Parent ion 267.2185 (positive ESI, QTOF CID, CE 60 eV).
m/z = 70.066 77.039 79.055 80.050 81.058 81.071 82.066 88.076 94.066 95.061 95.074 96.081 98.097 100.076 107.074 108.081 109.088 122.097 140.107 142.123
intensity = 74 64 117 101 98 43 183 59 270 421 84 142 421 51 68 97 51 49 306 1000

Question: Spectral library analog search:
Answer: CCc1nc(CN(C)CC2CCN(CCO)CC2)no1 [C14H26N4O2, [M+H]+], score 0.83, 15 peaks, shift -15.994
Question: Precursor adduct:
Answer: [M+H]+
Question: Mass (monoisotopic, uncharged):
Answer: 266.2107
Question: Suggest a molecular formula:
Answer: C14H26N4O
Question: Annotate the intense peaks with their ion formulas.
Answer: 142.123 C8H16NO+, 98.097 C6H12N+, 95.061 C5H7N2+
Question: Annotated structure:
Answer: CN(Cc1nccn1C)CC1CCN(CCO)CC1
